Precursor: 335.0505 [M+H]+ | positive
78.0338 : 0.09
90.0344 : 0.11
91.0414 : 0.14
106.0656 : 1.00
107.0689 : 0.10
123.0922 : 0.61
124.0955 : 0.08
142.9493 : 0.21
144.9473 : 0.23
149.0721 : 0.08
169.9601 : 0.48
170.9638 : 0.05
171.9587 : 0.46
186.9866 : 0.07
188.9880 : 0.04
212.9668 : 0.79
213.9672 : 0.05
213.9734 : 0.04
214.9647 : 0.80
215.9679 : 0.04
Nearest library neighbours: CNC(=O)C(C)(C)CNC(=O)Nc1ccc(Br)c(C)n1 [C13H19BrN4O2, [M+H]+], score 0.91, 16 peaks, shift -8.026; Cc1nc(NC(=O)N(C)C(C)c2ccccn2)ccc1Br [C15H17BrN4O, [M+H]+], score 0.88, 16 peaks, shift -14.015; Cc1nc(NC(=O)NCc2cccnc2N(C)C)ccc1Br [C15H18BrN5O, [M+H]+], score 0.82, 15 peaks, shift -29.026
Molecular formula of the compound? C14H15BrN4O
Interpreted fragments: 212.9668 C7H6BrN2O+; 169.9601 C6H5BrN+; 123.0922 C7H11N2+; 106.0656 C7H8N+; 91.0414 C6H5N+
The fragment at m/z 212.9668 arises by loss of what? C7H10N2
Annotated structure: Cc1nc(NC(=O)NC(C)c2ccccn2)ccc1Br
Assigned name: 3-(5-bromo-6-methylpyridin-2-yl)-1-[1-(pyridin-2-yl)ethyl]urea
Instrument: Bruker timsTOF Pro 2
CE: 20/40/60 eV combined
Collision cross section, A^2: 167.7
